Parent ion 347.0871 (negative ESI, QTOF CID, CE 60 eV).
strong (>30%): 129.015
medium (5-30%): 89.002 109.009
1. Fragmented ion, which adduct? [M-H]-
2. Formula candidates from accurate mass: C14H21ClF4OS (+1.7 ppm), C10H17FN8OS2 (-2.0 ppm), C14H18F2N2O4S (-3.3 ppm), C8H16F3N6O4P (+6.0 ppm), C14H18ClF5O2 (+8.1 ppm); 106 CHNOPSFCl formulas within 10 ppm
3. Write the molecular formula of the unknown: C14H18F2N2O4S
4. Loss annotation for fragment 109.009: C8H15FN2O3S
5. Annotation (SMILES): CS(=O)(=O)C1CCN(C(=O)NCCOc2ccc(F)cc2F)C1
